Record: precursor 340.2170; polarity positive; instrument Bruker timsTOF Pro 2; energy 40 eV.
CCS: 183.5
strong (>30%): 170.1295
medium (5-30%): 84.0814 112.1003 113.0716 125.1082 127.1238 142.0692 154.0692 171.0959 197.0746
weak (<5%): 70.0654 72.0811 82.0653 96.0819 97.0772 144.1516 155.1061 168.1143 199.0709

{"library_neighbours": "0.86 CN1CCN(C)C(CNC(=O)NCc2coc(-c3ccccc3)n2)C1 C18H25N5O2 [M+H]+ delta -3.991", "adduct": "[M+H]+", "neutral_mass": "339.2093", "candidate_formulas": "C16H35ClNO2P (+1.0 ppm), C16H29N5OS (+1.3 ppm), C15H31ClFN3O2 (+2.5 ppm), C16H26FN5O2 (+7.9 ppm); 20 CHNOPSFCl formulas within 10 ppm", "formula": "C16H29N5OS", "fragments": "197.0746 C9H13N2OS+, 170.1295 C8H16N3O+, 112.1003 C6H12N2+", "rdbe": "5", "smiles": "CCc1nc(CCNC(=O)NCC2CN(C)CCN2C)sc1C", "name": "1-[(1,4-dimethylpiperazin-2-yl)methyl]-3-[2-(4-ethyl-5-methyl-1,3-thiazol-2-yl)ethyl]urea"}
